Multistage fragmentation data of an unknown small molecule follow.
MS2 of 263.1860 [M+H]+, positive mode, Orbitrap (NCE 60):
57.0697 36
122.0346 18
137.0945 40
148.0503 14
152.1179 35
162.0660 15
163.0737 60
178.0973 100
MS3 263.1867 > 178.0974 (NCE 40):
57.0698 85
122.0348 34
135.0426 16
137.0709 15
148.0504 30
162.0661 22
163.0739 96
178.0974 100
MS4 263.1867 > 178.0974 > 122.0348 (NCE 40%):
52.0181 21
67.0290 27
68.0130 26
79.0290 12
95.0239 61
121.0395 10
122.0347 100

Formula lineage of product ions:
C14H23N4O+ -(C5H11N)-> C9H12N3O+ -(C4H8)-> C5H4N3O+
FORMULA: C14H22N4O
SMILES: CC1CC(NC(=O)Nc2cnc(C(C)(C)C)nc2)C1
